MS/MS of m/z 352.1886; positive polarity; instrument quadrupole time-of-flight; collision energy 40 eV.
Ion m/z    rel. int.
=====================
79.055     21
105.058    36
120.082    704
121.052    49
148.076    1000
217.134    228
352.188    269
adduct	[M+H]+
neutral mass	351.1808
formula	C18H21N7O
name	N,N-dimethyl-3-(4-{[1,2,4]triazolo[4,3-b]pyridazin-6-yl}piperazine-1-carbonyl)aniline
smiles	CN(C)c1cccc(C(=O)N2CCN(c3ccc4nncn4n3)CC2)c1
